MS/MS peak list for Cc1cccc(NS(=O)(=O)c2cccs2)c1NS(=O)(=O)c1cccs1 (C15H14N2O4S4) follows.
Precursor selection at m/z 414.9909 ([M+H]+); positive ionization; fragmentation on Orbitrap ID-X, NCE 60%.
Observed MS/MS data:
```text
94.065 | 9
121.076 | 100 = C7H9N2+
123.091 | 11 = C7H11N2+
170.084 | 4
```
